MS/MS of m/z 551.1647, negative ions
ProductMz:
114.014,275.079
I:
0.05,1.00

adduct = [2M-H]-
formula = C10H14F2N4OS
precursor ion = C20H27F4N8O2S2-
smiles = C1(F)(F)CC(CCNC(=O)Nc2nnc(C)s2)C1
name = 3-[2-(3,3-difluorocyclobutyl)ethyl]-1-(5-methyl-1,3,4-thiadiazol-2-yl)urea
instrument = Bruker timsTOF Pro 2
collision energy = 20 eV
ccs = 228.1
